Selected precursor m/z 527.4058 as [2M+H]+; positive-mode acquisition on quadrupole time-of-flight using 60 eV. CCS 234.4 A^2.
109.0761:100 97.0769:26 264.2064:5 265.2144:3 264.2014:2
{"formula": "C15H25N3O", "fragments": "264.2064 C15H26N3O+, 109.0761 C6H9N2+, 97.0769 C5H9N2+", "rdbe": "5", "smiles": "c1(C)[nH]nc(C)c1CNC(=O)CC1CCCCC1C"}
